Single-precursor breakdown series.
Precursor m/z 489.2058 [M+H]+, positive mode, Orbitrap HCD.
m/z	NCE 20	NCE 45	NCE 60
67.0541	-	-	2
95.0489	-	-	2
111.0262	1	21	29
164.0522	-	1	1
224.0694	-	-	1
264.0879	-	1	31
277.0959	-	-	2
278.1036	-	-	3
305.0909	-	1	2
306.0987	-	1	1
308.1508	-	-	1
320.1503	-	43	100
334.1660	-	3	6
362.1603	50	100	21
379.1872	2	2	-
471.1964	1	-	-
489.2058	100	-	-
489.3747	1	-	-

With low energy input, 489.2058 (C26H29N6O2S+) is the prominent product ion; with high energy input, 320.1503 (C18H18N5O+) is.
- Based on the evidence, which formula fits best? C26H28N6O2S
- Molecular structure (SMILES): c1cc(OCCCC)ccc1-c1cc2c3nnc(CCC(=O)NCCc4cccs4)n3ccn2n1
